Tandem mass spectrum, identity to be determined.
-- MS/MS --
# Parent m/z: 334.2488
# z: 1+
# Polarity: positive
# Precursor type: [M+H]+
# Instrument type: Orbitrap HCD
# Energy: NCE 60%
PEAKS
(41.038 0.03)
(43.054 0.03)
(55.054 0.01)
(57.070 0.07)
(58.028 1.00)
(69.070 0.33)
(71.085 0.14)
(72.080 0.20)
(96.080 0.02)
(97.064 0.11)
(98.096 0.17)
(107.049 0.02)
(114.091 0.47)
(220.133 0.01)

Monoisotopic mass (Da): 333.2416
Precursor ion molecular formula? C19H32N3O2+
What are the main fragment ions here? 114.091 C6H12NO+; 69.070 C5H9+; 58.028 C2H4NO+
Determine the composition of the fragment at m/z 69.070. C5H9+
Proposed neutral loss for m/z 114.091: C13H20N2O
Diagnostic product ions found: 57.070 = butyl cation
Give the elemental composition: C19H31N3O2
How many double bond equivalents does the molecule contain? 6
Identify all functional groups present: amide; secondary amine; benzene ring; piperidine
Propose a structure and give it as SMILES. CC(C)(C)NC(=O)COc1ccc(CNCC2CCNCC2)cc1
What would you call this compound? N-tert-butyl-2-(4-{[(piperidin-4-ylmethyl)amino]methyl}phenoxy)acetamide
